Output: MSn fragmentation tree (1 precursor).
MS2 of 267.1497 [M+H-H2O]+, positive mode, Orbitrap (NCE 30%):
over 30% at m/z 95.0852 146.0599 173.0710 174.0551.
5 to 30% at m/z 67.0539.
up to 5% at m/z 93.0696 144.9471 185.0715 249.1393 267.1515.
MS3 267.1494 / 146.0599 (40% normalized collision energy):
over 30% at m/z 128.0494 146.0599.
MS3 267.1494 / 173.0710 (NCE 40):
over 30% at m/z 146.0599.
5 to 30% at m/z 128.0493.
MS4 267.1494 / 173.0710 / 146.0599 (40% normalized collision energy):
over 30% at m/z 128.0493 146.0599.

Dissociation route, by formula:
C17H19N2O+, minus C7H10 gives C10H9N2O+, minus CHN gives C9H8NO+
1. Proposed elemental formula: C17H20N2O2
2. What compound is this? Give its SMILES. O=C(NCC1(O)CCCCC1)c1ccc2ccccc2n1
